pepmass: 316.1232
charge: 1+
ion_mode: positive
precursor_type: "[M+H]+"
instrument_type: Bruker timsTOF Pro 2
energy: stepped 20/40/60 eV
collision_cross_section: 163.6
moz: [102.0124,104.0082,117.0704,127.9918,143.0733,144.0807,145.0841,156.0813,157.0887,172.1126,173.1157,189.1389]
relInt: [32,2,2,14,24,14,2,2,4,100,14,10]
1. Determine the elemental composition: C15H17N5OS
2. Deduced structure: CCc1cccc2c(CCNC(=O)Nc3nncs3)c[nH]c12
